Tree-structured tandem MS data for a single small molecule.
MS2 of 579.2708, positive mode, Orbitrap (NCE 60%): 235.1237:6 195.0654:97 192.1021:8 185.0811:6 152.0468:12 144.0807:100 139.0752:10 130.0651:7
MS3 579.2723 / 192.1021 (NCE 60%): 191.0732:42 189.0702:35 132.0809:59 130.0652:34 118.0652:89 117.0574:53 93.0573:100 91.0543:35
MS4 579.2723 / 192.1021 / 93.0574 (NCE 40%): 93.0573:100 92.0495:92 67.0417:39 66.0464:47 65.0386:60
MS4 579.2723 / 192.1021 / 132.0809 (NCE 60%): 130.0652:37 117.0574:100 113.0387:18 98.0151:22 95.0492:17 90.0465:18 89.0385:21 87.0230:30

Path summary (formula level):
C32H39N2O8+, minus C21H25NO6 gives C11H14NO2+, minus C5H7O2 gives C6H7N+
C32H39N2O8+, minus C21H25NO6 gives C11H14NO2+, minus C2H4O2 gives C9H10N+
Which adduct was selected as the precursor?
[M+H]+
Assigned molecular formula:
C32H38N2O8
Superclass/class:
Yohimbine alkaloids
Assign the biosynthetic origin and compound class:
Alkaloids > Tryptophan alkaloids > Yohimbine-like alkaloids
Report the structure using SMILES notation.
COC(=O)C1C2CC3c4[nH]c5ccccc5c4CCN3CC2CC(OC(=O)c2cc(OC)c(OC)c(OC)c2)C1OC
Name:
Deserpidine
